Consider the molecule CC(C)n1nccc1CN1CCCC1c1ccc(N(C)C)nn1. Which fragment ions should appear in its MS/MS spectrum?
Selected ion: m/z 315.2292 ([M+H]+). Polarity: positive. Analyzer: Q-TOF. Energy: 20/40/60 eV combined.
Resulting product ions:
81.045   100;
123.092   50;
124.089   17;
164.119   28;
176.119   15;
191.130   10;
205.145   14;
315.230   73
